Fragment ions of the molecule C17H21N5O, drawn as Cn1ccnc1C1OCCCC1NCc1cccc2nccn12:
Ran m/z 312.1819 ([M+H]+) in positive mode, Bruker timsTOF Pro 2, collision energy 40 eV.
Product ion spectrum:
131.0610 100
165.1031 18
119.0615 18
113.0711 13
194.1296 10
184.0884 7
146.0726 7
129.1025 6
123.0929 6
132.0699 6
242.1195 5
147.0792 5
134.0720 5
163.0875 5
